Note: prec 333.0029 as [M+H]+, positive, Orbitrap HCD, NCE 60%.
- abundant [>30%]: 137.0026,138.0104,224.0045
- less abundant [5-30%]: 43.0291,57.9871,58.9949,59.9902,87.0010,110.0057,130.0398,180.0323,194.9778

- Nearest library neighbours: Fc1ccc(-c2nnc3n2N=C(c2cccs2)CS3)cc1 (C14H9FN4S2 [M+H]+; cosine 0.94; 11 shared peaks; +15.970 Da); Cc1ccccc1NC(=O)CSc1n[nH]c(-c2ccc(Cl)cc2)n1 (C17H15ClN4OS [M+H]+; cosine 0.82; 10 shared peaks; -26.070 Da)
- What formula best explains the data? C14H9ClN4S2
- Label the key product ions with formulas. 224.0045 C9H7ClN3S+, 194.9778 C8H4ClN2S+, 180.0323 C8H7ClN3+
- Functional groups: thioether; benzene ring; thiophene; aryl chloride
- Predicted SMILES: Clc1ccccc1-c1nnc2n1N=C(c1cccs1)CS2
